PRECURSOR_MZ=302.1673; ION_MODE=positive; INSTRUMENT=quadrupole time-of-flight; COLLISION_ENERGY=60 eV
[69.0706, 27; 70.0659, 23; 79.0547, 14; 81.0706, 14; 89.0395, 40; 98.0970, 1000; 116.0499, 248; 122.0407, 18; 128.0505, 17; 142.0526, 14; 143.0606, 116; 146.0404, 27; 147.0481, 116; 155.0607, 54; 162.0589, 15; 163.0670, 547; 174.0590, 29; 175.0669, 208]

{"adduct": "[M+H]+", "candidate_formulas": "C17H20FN3O (+3.3 ppm), C9H19N9O3 (-3.5 ppm), C7H18F3N9O (+4.6 ppm); 20 CHNOPSFCl formulas within 10 ppm", "formula": "C17H20FN3O", "fragments": "175.0669 C10H8FN2+, 163.0670 C9H8FN2+, 155.0607 C10H7N2+, 147.0481 C9H6FN+, 143.0606 C9H7N2+, 98.0970 C6H12N+", "smiles": "CC(=O)N1CCC(CNc2ccnc3c(F)cccc23)CC1"}
